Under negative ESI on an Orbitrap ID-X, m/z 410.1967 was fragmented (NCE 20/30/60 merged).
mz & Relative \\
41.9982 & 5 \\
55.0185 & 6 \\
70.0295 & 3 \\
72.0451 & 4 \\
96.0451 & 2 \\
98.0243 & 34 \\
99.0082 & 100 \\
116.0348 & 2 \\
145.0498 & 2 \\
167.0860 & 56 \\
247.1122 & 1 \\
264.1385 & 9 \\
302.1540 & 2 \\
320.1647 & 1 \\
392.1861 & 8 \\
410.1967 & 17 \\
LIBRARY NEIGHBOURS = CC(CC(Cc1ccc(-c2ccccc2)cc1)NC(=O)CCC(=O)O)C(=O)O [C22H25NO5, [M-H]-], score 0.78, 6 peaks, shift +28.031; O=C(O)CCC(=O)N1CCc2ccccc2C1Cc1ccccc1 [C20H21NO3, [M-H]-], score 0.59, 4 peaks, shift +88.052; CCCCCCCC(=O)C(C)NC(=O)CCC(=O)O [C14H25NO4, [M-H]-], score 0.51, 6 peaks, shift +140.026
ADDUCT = [M-H]-
FORMULA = C24H29NO5
FRAGMENTS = 392.1861 C24H26NO4-, 264.1385 C18H18NO-, 167.0860 C13H11-, 99.0082 C4H3O3-, 98.0243 C4H4NO2-
DIAGNOSTIC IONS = 41.9982 = cyanate
SMILES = CCOC(=O)C(C)CC(Cc1ccc(-c2ccccc2)cc1)NC(=O)CCC(=O)O
NAME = Sacubitril
